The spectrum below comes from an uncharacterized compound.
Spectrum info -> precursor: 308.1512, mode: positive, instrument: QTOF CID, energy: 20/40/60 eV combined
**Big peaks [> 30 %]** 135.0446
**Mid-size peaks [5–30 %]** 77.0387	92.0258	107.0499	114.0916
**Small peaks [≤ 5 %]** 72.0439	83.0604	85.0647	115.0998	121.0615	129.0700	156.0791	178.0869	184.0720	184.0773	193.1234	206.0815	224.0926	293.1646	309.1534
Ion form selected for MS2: [M+H]+. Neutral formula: C16H21NO5. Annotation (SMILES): COc1cccc(C(=O)N(CCC(=O)O)C2CCOCC2)c1.
